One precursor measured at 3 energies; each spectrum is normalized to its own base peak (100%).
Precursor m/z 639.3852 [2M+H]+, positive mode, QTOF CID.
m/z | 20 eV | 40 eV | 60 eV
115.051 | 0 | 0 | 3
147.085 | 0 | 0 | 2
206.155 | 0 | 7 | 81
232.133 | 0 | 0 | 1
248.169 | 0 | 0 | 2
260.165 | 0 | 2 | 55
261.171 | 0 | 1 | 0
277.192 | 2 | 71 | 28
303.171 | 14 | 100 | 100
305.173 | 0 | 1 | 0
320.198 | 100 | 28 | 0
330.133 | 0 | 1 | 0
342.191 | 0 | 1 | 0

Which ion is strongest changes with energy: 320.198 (C17H26N3O3+) at the low end, 303.171 (C17H23N2O3+) at the high end.
FRAGMENTS: 320.198 C17H26N3O3+, 303.171 C17H23N2O3+, 277.192 C16H25N2O2+, 260.165 C16H22NO2+, 206.155 C13H20NO+
FORMULA: C17H25N3O3
SMILES: COc1cccc(CC2CCN(C(=O)CCNC(N)=O)CC2)c1
NAME: (3-{4-[(3-methoxyphenyl)methyl]piperidin-1-yl}-3-oxopropyl)urea
